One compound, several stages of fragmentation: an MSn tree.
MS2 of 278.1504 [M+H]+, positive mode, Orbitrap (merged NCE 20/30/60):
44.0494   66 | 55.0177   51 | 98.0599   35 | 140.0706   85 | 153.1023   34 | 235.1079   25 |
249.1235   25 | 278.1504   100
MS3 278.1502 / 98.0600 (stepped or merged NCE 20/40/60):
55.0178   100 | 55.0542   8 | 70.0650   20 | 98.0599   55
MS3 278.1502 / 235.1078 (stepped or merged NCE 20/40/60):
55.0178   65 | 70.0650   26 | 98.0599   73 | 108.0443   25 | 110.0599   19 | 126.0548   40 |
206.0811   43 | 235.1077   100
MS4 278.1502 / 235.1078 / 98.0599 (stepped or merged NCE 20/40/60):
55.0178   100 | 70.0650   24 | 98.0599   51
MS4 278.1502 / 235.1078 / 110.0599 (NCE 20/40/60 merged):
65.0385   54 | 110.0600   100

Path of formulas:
C14H20N3O3+, minus C9H12N2O2 gives C5H8NO+
C14H20N3O3+, minus C2H5N gives C12H15N2O3+, minus C7H7NO2 gives C5H8NO+
C14H20N3O3+, minus C2H5N gives C12H15N2O3+, minus C6H7NO2 gives C6H8NO+
- Based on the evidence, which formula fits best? C14H19N3O3
- Any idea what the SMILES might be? C1CC(=O)NCC1C(=O)Nc1ccc(OCCN)cc1
